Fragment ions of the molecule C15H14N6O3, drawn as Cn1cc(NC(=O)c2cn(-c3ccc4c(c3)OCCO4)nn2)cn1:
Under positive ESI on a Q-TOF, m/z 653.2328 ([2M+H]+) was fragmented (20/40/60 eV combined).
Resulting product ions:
MAJOR (>30%) | 327.1197 [C15H15N6O3+]
MODERATE (5-30%) | 164.0737; 151.0636; 175.0650
MINOR (<5%) | 108.0539 [C5H6N3+]; 202.0642; 189.0728; 174.0653 [C9H8N3O+]; 148.0419; 174.0614
CCS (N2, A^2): 284.2
